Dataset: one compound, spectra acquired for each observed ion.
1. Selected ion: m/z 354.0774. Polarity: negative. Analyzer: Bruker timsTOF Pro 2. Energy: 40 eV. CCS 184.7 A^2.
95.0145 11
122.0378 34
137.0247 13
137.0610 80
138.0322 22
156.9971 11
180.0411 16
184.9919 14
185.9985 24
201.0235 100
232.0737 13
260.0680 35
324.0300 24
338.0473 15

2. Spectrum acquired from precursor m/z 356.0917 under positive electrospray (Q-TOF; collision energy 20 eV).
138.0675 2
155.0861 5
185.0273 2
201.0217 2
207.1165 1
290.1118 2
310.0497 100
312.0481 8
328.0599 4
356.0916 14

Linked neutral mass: 355.0847 from 354.0774 as [M-H]-; 355.0844 from 356.0917 as [M+H]+
1. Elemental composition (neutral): C14H17N3O6S
2. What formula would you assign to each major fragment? from the [M-H]- precursor, 324.0300 C12H10N3O6S-; 201.0235 C8H9O4S-; 185.9985 C5H4N3O3S-; 138.0322 C5H4N3O2-; 137.0610 C8H9O2-
3. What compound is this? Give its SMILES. CCOC(=O)c1cc(NS(=O)(=O)c2ccc(OC)c(OC)c2)[nH]n1
4. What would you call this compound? ethyl 5-(3,4-dimethoxybenzenesulfonamido)-1H-pyrazole-3-carboxylate
